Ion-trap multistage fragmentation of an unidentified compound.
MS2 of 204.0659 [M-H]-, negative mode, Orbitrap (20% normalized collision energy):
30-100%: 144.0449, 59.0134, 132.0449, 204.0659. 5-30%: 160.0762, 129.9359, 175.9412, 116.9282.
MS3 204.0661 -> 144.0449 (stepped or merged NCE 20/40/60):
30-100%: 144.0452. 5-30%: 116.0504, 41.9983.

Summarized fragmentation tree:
C11H10NO3- -(C2H4O2)-> C9H6NO-
Q: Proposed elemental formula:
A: C11H11NO3
Q: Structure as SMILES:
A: C1(CCC(=O)O)C(=O)Nc2ccccc21
